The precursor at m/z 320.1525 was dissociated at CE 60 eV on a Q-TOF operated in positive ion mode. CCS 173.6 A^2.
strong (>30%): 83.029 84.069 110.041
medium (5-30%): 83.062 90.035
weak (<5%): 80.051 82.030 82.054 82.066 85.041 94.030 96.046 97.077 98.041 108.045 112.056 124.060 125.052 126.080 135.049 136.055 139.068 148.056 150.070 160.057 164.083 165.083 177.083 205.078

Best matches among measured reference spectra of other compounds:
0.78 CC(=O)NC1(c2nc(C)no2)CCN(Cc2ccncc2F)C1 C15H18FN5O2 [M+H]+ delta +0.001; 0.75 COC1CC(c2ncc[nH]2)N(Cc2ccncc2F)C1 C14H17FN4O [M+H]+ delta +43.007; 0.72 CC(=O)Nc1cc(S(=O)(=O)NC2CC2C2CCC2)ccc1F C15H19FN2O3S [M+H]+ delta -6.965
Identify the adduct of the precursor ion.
[M+H]+
Neutral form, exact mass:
319.1445
Formulas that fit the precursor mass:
C15H18FN5O2 (+2.4 ppm), C16H27Cl2NO (-5.5 ppm), C11H24ClF2N3O3 (-6.9 ppm); 34 CHNOPSFCl formulas within 10 ppm
Write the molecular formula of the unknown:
C15H18FN5O2
Note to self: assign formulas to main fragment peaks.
165.083 C9H10FN2+; 112.056 C6H7FN+; 110.041 C6H5FN+; 84.069 C4H8N2+; 83.062 C4H7N2+
Please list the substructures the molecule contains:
amide, tertiary amine, pyridine, pyrrolidine, aryl fluoride
Structure, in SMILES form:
o1nc(C)nc1C1(NC(C)=O)CCN(Cc2ccc(F)cn2)C1
Can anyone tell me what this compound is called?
N-{1-[(5-fluoropyridin-2-yl)methyl]-3-(3-methyl-1,2,4-oxadiazol-5-yl)pyrrolidin-3-yl}acetamide
